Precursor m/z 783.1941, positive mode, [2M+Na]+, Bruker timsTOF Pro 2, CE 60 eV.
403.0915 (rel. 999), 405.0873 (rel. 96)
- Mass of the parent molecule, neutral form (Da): 380.1018
- State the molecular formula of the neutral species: C15H19F3N2O4S
- How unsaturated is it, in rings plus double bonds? 6
